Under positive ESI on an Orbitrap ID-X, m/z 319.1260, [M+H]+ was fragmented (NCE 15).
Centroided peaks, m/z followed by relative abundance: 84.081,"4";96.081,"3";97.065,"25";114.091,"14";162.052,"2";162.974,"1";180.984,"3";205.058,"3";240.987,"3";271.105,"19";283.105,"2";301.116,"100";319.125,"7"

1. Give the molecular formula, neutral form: C14H17F3N2O3
2. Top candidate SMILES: O=C(NCC1(O)CCOCC1)Nc1ccccc1C(F)(F)F
